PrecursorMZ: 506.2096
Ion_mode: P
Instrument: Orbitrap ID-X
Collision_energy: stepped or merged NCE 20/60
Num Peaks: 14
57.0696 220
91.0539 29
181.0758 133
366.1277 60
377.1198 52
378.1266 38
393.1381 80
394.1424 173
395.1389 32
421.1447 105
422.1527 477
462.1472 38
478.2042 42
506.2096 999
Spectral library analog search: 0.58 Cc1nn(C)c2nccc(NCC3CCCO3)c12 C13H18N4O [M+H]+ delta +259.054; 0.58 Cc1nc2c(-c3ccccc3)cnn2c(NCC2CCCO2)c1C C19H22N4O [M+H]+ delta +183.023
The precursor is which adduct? [M+H]+
Which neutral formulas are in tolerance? C29H24FN7O (-0.6 ppm), C24H35F3NO3PS (-0.8 ppm), C28H28FN3O5 (+2.0 ppm), C22H37FN3O3PS2 (+5.0 ppm); 144 CHNOPSFCl formulas within 5 ppm
Provide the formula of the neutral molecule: C29H24FN7O
Functional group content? amide; benzene ring; pyridine; imidazole; pyrazole; aryl fluoride
Proposed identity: Adavivint
Structure, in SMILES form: c1ncc(-c2ccc3[nH]nc(-c4nc5c(-c6cccc(F)c6)cncc5[nH]4)c3c2)cc1NC(=O)CC(C)C
